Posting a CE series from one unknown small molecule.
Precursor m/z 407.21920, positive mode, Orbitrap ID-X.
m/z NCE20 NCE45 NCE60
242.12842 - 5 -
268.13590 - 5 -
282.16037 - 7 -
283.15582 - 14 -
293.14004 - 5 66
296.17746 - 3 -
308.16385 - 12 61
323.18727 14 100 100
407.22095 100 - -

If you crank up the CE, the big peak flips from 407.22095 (C22H27N6O2+) to 323.18727 (C19H23N4O+).
Question: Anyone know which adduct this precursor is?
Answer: [M+H]+
Question: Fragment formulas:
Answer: 323.18727 C19H23N4O+; 293.14004 C17H17N4O+; 283.15582 C16H19N4O+
Question: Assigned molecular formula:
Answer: C22H26N6O2
Question: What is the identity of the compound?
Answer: Verucerfont
Question: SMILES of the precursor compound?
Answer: CCC(Nc1cc(C)nc2c(-c3ccc(OC)cc3C)c(C)nn12)c1nc(C)no1
